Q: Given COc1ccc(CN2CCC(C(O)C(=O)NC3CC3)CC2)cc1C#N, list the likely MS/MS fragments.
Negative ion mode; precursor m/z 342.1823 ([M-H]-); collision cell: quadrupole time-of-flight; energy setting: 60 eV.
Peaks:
- DOMINANT [over 30%]: 157.0415 [C9H5N2O-], 144.0457 [C9H6NO-], 171.0556 [C10H7N2O-]
- INTERMEDIATE [5 to 30%]: 131.0385 [C8H5NO-], 145.0405 [C8H5N2O-], 92.0515 [C6H6N-]
- MINOR [up to 5%]: 118.0297 [C7H4NO-], 83.0523, 132.0441 [C8H6NO-], 210.0428, 143.0232 [C8H3N2O-]
Ion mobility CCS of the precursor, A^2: 197.5
